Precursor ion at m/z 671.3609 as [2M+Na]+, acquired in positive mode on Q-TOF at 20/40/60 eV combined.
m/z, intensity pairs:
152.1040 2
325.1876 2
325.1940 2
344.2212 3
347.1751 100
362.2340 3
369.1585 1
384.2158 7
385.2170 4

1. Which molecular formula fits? C17H25FN2O3
2. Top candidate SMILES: COC(CNC(=O)NC1CCCCC1CO)c1ccc(F)cc1
